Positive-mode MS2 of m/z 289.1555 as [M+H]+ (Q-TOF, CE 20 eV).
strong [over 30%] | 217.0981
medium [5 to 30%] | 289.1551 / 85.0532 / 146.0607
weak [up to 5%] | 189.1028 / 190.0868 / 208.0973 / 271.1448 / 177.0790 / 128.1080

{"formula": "C16H20N2O3", "rdbe": "8", "smiles": "c1cc(OCC(=O)N2CCOCC2(C)C)ccc1CC#N", "name": "2-{4-[2-(3,3-dimethylmorpholin-4-yl)-2-oxoethoxy]phenyl}acetonitrile"}
